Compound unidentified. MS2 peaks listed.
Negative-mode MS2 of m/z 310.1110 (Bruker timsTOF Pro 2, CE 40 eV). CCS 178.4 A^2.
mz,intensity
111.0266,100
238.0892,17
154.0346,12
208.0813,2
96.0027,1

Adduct [M-H]- -> M = 310.1110 + 1.0073 = 311.1183 Da
35 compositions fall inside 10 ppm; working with C15H21NO4S (-2.7 ppm; RDBE 6).
How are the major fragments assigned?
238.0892 C12H16NO2S-, loss of C3H4O2
154.0346 C7H8NOS-, loss of C8H12O3
111.0266 C6H7S-, loss of C9H13NO4
This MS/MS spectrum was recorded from Cc1cc(C(=O)N(CCC(=O)O)CC2CCCO2)c(C)s1, which has the formula C15H21NO4S.
